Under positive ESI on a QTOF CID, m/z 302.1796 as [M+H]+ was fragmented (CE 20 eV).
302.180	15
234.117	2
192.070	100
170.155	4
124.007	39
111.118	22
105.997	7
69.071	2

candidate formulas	C15H27NO3S (+3.8 ppm), C13H24FN5S (-4.4 ppm), C12H25F2NO5 (+7.5 ppm), C8H24FN7O2S (+9.0 ppm); 12 CHNOPSFCl formulas within 10 ppm
formula	C15H27NO3S
fragments	192.070 C7H14NO3S+; 170.155 C10H20NO+; 124.007 C2H6NO3S+; 111.118 C8H15+; 105.997 C2H4NO2S+
smiles	CC1CCC(NC(=O)CS(=O)(=O)C2CCCC2)C(C)C1
